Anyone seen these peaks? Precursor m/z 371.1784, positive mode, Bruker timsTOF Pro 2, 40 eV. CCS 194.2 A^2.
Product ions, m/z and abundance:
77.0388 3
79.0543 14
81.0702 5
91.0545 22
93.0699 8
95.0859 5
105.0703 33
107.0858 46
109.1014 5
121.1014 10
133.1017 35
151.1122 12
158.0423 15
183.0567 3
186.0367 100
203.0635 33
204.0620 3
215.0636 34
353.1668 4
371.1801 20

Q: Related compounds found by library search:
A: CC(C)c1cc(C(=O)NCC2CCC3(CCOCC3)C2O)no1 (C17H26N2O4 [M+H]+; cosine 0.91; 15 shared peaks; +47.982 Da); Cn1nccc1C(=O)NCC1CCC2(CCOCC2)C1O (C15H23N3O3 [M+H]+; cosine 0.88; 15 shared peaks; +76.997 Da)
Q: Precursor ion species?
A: [M+H]+
Q: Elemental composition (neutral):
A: C18H24F2N2O4
Q: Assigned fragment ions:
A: 215.0636 C9H9F2N2O2+, 203.0635 C8H9F2N2O2+, 186.0367 C8H6F2NO2+, 133.1017 C10H13+, 107.0858 C8H11+
Q: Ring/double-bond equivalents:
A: 7
Q: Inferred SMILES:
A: C1CC2(CCO1)CCC(CNC(=O)c1ccnc(OCC(F)F)c1)C2O
